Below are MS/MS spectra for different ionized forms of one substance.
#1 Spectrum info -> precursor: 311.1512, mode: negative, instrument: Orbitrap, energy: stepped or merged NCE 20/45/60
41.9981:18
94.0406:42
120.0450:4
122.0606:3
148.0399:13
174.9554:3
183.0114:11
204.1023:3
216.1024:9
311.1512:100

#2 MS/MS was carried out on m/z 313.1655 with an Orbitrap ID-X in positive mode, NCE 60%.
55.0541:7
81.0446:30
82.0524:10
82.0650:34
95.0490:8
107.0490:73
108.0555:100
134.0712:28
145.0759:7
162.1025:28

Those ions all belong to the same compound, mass 312.1585 from 311.1512 as [M-H]-, 312.1582 from 313.1655 as [M+H]+.
Predicted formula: C17H20N4O2
Identify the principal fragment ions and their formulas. from the [M+H]+ precursor, 162.1025 C9H12N3+; 108.0555 C5H6N3+; 107.0490 C7H7O+; 82.0650 C5H8N+; 81.0446 C4H5N2+
Canonical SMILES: C1CN(c2cnccn2)CCC1C(=O)NCc1cccc(O)c1
